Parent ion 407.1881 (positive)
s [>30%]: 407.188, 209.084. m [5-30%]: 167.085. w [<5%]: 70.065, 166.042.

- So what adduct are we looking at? [M+H]+
- Molecular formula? C25H27ClN2O
- Can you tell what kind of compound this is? Benzenoids > Benzene and substituted derivatives > Diphenylmethanes
- Proposed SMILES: c1(N2CCN(CC(O)C(c3ccccc3)c3ccccc3)CC2)cccc(Cl)c1
- Instrument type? Orbitrap ID-X
- CE: NCE 20%
